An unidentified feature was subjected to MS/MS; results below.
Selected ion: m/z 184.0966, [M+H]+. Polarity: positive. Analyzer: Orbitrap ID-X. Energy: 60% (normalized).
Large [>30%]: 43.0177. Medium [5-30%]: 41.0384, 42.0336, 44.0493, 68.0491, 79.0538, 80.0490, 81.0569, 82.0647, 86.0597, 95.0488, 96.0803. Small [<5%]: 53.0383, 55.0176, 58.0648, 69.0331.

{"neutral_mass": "183.0895", "precursor_ion": "C9H14NO3+", "fragments": "82.0647 C5H8N+; 81.0569 C5H7N+; 43.0177 C2H3O+", "formula": "C9H13NO3", "rdbe": "4", "groups": "carboxylic acid", "smiles": "Cc1noc(C)c1CC(C)C(=O)O"}
